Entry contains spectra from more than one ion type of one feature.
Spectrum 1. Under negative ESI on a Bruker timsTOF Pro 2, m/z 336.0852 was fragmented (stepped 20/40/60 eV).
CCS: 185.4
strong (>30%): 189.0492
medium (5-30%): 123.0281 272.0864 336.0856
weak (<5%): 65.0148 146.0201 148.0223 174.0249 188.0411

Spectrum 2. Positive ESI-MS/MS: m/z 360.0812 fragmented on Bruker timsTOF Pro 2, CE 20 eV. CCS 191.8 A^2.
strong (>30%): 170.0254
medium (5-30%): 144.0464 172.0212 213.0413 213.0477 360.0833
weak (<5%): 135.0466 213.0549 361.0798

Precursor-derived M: 337.0925 from 336.0852 as [M-H]-, 337.0920 from 360.0812 as [M+Na]+.
Formula	C15H19N3O2S2
Fragments	from the [M+Na]+ precursor, 172.0212 C10H6NS+, 170.0254 C5H9NNaO2S+, 144.0464 C4H11NNaOS+
Smiles	c1ccccc1-c1sc(NC(=O)NC(C)CS(C)=O)nc1C
Name	3-(1-methanesulfinylpropan-2-yl)-1-(4-methyl-5-phenyl-1,3-thiazol-2-yl)urea
